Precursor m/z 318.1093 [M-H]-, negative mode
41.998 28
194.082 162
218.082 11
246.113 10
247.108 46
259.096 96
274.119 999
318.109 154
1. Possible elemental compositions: C15H17N3O5 (-0.8 ppm), C16H21N3S2 (-3.5 ppm), C8H14F5N7O (-4.5 ppm), C16H13N7O (-5.0 ppm); 22 CHNOPSFCl formulas within 5 ppm
2. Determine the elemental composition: C15H17N3O5
3. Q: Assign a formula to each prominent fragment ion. 274.119 C14H16N3O3-, 194.082 C10H12NO3-
4. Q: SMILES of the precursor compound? COc1cc(C(=O)Nc2cnn(CC(=O)O)c2)cc(OC)c1C
5. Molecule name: 2-[4-(3,5-dimethoxy-4-methylbenzamido)-1H-pyrazol-1-yl]acetic acid
6. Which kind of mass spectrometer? Orbitrap ID-X
7. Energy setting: NCE 20
